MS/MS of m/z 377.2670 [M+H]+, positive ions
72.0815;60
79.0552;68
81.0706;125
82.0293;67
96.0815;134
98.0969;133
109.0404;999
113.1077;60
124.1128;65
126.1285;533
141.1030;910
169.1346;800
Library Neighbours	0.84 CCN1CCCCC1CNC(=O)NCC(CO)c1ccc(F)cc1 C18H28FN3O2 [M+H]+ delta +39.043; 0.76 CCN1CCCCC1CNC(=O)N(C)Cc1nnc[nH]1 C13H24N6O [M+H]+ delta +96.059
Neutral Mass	376.2587
Formula	C19H32N6O2
Fragments	169.1346 C9H17N2O+; 141.1030 C7H13N2O+; 126.1285 C8H16N+; 109.0404 C5H5N2O+; 96.0815 C6H10N+
Smiles	CCN1CCCCC1CNC(=O)N1CCC(NC(=O)c2cnn(C)c2)CC1
Instrument	Bruker timsTOF Pro 2
Collision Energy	60 eV
Ccs	190.1
